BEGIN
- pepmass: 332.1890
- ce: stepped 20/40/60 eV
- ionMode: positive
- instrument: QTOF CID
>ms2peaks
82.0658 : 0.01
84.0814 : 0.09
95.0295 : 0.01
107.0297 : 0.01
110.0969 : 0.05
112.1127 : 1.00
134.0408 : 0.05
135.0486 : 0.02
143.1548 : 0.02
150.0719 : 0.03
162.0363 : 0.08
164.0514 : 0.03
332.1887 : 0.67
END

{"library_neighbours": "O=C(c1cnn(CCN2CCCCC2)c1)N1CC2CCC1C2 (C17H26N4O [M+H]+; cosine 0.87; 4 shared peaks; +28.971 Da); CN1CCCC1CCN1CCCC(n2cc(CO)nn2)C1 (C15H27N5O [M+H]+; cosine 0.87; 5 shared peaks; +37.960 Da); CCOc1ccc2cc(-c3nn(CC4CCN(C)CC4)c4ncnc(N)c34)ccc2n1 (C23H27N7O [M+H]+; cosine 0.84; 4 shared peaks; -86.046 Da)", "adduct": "[M+H]+", "candidate_formulas": "C17H22FN5O (+2.7 ppm), C13H27F2NO6 (+3.3 ppm), C20H21N5 (+6.1 ppm), C14H28F3NO2S (+7.4 ppm); 24 CHNOPSFCl formulas within 10 ppm", "formula": "C17H22FN5O", "precursor_ion": "C17H23FN5O+", "diagnostic_ions": "84.0814 = tetrahydropyridinium (piperidine type)", "rdbe": "9", "smiles": "n1(-c2ccc(F)cc2)cc(C(=O)N(C)C2CCN(CC)CC2)nn1"}
